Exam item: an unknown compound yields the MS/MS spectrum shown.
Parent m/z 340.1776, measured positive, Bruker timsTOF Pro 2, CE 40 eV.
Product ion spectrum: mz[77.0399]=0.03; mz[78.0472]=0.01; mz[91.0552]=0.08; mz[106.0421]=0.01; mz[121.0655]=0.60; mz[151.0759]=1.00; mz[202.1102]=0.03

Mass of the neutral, [M+H]+ basis: 340.1776 - 1.0073 = 339.1703 Da
Mass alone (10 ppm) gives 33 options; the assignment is C18H21N5O2, error +2.4 ppm, RDBE 11.
Fragment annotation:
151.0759 C9H11O2+, loss of C9H11N5
121.0655 C8H9O+, loss of C10H13N5O; methoxybenzyl
91.0552 C7H7+, loss of C11H15N5O2; benzyl/tropylium
77.0399 C6H5+, loss of C12H17N5O2; phenyl
The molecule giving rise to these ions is COc1ccc(CN(c2ncnc3c2cnn3C)C2CC2)c(OC)c1 (C18H21N5O2).
